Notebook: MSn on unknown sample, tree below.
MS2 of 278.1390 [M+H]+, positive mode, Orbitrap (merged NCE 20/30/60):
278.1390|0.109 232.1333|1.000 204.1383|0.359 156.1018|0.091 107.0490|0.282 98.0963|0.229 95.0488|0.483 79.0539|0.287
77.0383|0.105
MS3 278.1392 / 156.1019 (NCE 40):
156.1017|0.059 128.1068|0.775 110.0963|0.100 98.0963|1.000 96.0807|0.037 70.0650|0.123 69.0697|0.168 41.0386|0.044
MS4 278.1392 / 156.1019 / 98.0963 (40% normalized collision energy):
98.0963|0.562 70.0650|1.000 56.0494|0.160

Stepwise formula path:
C15H20NO4+, minus C7H6O2 gives C8H14NO2+, minus C2H2O2 gives C6H12N+
Q: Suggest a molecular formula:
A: C15H19NO4
Q: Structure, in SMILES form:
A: CC1CCCN(C(=O)COc2ccccc2)C1C(=O)O
Q: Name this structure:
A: 3-methyl-1-(2-phenoxyacetyl)piperidine-2-carboxylic acid
